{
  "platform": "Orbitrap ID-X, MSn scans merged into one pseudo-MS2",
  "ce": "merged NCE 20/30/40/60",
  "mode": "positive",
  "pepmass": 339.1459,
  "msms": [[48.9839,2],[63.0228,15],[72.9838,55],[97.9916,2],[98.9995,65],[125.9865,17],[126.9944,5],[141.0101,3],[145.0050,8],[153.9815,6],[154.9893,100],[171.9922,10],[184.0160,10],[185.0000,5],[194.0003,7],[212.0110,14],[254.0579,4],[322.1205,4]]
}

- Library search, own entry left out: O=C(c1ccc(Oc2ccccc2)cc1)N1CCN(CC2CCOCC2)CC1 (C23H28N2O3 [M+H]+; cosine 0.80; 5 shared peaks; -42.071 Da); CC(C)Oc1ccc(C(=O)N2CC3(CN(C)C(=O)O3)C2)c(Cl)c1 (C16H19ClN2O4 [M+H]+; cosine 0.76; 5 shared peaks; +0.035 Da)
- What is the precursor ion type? [M+H]+
- Anyone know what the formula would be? C17H23ClN2O3
- Determine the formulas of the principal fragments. 212.0110 C9H7ClNO3+; 154.9893 C7H4ClO2+; 125.9865 C6H3ClO+; 98.9995 C5H4Cl+; 63.0228 C5H3+
- Substructure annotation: amide; benzene ring; aryl chloride
- Which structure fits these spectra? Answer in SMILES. CC(C)N(C(=O)COc1ccc(Cl)cc1C(N)=O)C1CCCC1
